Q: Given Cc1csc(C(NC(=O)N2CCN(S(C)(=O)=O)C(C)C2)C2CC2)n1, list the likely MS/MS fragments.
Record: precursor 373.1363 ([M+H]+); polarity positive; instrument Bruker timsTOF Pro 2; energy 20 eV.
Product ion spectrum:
152.0535	100
195.0596	67
373.1364	44
179.0860	26
150.0383	4
CCS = 177.7
